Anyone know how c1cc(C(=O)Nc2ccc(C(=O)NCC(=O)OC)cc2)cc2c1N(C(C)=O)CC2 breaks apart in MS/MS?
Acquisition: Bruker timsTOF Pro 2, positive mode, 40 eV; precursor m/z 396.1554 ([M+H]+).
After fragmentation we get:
+++ (30-100%): 188.0705 [C11H10NO2+]. ++ (5-30%): 146.0586 [C9H8NO+]; 147.0643.
